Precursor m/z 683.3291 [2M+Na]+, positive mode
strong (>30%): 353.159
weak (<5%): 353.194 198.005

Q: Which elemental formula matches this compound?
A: C17H22N4O3
Q: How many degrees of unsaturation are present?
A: 9
Q: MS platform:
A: Bruker timsTOF Pro 2
Q: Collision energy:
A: 20 eV
Q: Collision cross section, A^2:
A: 261.5
